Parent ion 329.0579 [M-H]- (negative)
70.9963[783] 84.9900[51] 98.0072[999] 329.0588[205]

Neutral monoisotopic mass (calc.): 330.0650
What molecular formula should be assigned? C14H13F3N2O2S
What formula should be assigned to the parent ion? C14H12F3N2O2S-
Report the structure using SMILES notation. O(c1ccc(CCNC(=O)c2scnc2C)cc1)C(F)(F)F
Instrument: Bruker timsTOF Pro 2
Collision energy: stepped 20/40/60 eV
CCS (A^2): 174.0
